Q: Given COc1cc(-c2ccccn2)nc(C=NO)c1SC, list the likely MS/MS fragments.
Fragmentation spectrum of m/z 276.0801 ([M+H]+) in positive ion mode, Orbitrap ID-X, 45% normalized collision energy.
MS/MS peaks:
peaks = [(182.071, 4), (198.066, 2), (210.066, 11), (212.082, 3), (215.051, 2), (216.035, 6), (217.043, 8), (229.031, 3), (231.059, 3), (242.038, 3), (243.046, 5), (244.054, 100), (258.069, 6), (276.080, 4)]
